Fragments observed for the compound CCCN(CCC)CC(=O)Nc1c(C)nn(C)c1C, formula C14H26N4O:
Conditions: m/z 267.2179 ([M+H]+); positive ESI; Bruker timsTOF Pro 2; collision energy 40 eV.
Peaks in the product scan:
72.0810 (156, C4H10N+), 86.0968 (536, C5H12N+), 114.1285 (999, C7H16N+), 138.1032 (28, C7H12N3+)
Ion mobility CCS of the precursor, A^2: 166.1
